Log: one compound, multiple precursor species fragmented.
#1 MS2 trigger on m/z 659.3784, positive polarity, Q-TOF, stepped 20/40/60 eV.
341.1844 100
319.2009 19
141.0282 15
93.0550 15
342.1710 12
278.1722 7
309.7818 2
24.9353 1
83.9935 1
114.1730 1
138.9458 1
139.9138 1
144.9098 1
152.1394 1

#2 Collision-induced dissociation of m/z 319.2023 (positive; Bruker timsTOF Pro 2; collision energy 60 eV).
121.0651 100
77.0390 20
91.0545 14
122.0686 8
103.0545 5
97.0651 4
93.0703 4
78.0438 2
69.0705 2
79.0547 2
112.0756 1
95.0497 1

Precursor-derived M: 318.1946 from 659.3784 as [2M+Na]+; 318.1950 from 319.2023 as [M+H]+.
Formula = C18H26N2O3
Fragments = from the [M+H]+ precursor, 121.0651 C8H9O+; 103.0545 C8H7+; 97.0651 C6H9O+; 91.0545 C7H7+; 77.0390 C6H5+
Smiles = CCCOc1ccc(CNC(=O)N2CCC23CCOC3)c(C)c1
